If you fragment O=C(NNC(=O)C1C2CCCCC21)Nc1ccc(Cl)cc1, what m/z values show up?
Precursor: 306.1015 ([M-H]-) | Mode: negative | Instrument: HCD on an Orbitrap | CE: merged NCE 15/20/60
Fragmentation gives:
above 30% of base peak: 153.102
5-30%: 41.998 179.081 306.099
below 5%: 57.009
